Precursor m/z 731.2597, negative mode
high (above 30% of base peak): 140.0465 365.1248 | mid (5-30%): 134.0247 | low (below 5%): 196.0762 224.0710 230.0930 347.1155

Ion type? [2M-H]-. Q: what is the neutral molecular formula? C19H18N4O4. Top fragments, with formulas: 230.0930 C12H12N3O2-, 196.0762 C13H10NO-, 140.0465 C5H6N3O2-, 134.0247 C7H4NO2-. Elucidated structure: Cc1nn(Cc2ccc(C(=O)Nc3ccccc3O)cc2)c(C)c1[N+](=O)[O-]. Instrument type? Bruker timsTOF Pro 2. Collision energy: 60 eV. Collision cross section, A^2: 260.7.
